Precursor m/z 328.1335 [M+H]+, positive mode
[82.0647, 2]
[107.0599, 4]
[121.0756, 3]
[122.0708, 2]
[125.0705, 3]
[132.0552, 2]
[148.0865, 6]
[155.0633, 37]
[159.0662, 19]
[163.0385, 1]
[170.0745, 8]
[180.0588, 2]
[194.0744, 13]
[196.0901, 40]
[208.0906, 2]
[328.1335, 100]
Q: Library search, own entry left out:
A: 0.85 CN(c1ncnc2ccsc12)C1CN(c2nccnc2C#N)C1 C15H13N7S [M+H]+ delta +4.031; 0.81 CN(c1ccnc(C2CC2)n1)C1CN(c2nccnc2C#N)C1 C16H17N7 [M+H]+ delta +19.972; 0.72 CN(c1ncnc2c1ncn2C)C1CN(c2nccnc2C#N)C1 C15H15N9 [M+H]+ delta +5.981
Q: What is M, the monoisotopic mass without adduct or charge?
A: 327.1266
Q: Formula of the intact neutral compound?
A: C15H17N7S
Q: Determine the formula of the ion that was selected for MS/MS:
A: C15H18N7S+
Q: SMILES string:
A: S(C)c1nc(C)cc(N(C)C2CN(c3nccnc3C#N)C2)n1
Q: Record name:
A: 3-(3-{methyl[6-methyl-2-(methylsulfanyl)pyrimidin-4-yl]amino}azetidin-1-yl)pyrazine-2-carbonitrile
Q: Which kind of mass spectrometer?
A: Orbitrap ID-X
Q: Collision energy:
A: NCE 20/45/60 merged
